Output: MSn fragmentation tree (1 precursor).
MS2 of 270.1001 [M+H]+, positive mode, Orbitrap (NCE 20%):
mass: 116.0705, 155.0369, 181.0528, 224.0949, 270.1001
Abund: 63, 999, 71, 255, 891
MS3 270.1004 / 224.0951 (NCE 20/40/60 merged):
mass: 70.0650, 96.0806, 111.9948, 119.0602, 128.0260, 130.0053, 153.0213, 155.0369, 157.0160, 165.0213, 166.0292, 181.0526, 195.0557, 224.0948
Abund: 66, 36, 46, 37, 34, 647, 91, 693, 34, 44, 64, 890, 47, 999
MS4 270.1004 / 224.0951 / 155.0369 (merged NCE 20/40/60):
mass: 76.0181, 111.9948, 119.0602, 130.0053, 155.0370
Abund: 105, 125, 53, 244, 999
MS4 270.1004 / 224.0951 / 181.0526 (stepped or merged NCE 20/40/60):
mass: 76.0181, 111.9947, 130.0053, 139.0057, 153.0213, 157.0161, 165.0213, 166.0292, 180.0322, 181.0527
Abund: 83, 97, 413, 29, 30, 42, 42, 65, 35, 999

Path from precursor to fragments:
C12H17ClN3O2+, minus CH2O2 gives C11H15ClN3+, minus C4H7N gives C7H8ClN2+
C12H17ClN3O2+, minus CH2O2 gives C11H15ClN3+, minus C2H5N gives C9H10ClN2+
Proposed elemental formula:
C12H16ClN3O2
Structure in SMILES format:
CC(C(=O)O)N1CCN(c2ccc(Cl)cn2)CC1
Proper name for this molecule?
2-[4-(5-chloropyridin-2-yl)piperazin-1-yl]propanoic acid
